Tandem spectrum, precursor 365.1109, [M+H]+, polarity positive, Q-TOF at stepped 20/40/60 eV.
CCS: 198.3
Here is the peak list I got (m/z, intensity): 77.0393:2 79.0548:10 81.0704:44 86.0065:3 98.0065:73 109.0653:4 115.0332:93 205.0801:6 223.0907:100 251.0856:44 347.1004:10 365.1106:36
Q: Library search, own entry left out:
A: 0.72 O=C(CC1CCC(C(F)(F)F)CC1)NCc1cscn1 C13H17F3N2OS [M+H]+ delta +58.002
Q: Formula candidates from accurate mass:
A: C11H21ClF3N4O2P (-1.8 ppm), C13H18F6N2OS (-2.1 ppm), C16H20N4O2S2 (+2.4 ppm), C16H14F6N2O (+7.1 ppm), C13H21F5N2S2 (-8.3 ppm); 129 CHNOPSFCl formulas within 10 ppm
Q: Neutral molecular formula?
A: C16H20N4O2S2
Q: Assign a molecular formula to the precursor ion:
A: C16H21N4O2S2+
Q: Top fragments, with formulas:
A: 251.0856 C12H15N2O2S+; 223.0907 C11H15N2OS+; 115.0332 C4H7N2S+; 98.0065 C4H4NS+; 81.0704 C6H9+
Q: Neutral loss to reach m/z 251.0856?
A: C4H6N2S
Q: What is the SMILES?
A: O=C(NCc1nccs1)C1CCC(C(=O)NCc2nccs2)CC1
